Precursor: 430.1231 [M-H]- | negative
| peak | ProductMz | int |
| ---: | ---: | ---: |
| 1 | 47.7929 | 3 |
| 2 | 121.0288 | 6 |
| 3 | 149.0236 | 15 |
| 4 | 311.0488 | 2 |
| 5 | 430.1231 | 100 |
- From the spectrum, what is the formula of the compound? C24H21N3O3S
- Best-matching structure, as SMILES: N#Cc1c(NC(=O)C2COc3ccccc3O2)sc2c1CCN(Cc1ccccc1)C2
- MS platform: Orbitrap ID-X
- Which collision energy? NCE 20
